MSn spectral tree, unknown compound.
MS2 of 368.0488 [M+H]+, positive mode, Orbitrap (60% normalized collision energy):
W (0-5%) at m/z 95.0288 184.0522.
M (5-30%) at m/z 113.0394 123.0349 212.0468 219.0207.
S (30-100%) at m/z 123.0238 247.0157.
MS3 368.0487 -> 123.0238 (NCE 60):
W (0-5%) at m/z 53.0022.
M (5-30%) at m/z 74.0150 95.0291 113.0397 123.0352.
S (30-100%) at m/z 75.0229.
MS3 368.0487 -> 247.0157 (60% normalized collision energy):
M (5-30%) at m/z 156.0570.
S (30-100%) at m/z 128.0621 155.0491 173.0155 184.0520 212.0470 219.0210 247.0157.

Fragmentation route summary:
C20H12ClFNO3+ -(C13H8ClNO2)-> C7H4FO+
Formula: C20H11ClFNO3
Smiles: O=C(Nc1ccc2c(=O)c3cccc(Cl)c3oc2c1)c1cccc(F)c1
